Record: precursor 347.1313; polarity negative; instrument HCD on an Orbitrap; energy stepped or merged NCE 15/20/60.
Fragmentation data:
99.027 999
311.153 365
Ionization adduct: [M+Cl]-
Calc. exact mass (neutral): 312.1620
What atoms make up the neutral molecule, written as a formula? C14H24N4O2S
Identify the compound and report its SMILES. CCCc1nnsc1C(=O)NC1CCN(CCOC)CC1
